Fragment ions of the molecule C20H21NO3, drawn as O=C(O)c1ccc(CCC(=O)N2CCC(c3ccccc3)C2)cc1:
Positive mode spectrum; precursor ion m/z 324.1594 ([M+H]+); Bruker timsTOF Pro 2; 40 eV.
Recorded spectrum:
131.0495 100 C9H7O+
131.0859 56 C10H11+
149.0600 50 C9H9O2+
105.0702 39 C8H9+
135.0443 35 C8H7O2+
91.0547 34 C7H7+
148.1123 29 C10H14N+
103.0545 20 C8H7+
CCS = 182.2
